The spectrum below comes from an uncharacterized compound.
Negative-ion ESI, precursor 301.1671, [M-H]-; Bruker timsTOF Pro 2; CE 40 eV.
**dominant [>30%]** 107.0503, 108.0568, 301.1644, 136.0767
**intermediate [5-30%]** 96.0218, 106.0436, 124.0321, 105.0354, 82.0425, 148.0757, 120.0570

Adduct [M-H]- -> M = 301.1671 + 1.0073 = 302.1744 Da
Within 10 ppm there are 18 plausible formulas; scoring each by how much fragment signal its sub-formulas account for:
C16H22N4O2 +0.3 ppm, 100%
C11H23ClN8 +3.2 ppm, 96%
C13H23FN4O3 -3.4 ppm, 100%
C14H27N2O3P -5.1 ppm, 100%
C9H19FN10O +5.4 ppm, 100%
Rather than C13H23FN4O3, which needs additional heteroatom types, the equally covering C16H22N4O2 is selected (+0.3 ppm, RDBE 8).
Assigned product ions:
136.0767 C8H10NO-, loss of C8H11N3O
108.0568 C5H6N3-, loss of C11H15NO2
107.0503 C7H7O-, loss of C9H14N4O
105.0354 C7H5O-, loss of C9H16N4O
96.0218 C3H2N3O-, loss of C13H19NO
The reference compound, COc1ccc(C)cc1CNCC1CCOC1c1ncn[nH]1, has the formula C16H22N4O2.
Closely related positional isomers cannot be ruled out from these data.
